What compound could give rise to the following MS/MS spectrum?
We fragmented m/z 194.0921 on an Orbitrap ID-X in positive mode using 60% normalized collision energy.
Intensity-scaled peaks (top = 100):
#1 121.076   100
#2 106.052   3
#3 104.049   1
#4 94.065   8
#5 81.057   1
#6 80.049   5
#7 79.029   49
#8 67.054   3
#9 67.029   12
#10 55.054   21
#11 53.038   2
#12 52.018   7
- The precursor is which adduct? [M+H]+
- Which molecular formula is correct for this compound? C9H11N3O2
- Identify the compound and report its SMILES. O=C(O)c1cc(N2CCCC2)ncn1
